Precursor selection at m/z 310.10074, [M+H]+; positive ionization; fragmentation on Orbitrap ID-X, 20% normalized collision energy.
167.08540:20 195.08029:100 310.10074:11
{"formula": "C17H15N3OS", "fragments": "195.08029 C14H11O+; 167.08540 C13H11+", "groups": "ketone; thioether; benzene ring", "smiles": "Cn1cnnc1SCc1ccc(C(=O)c2ccccc2)cc1"}
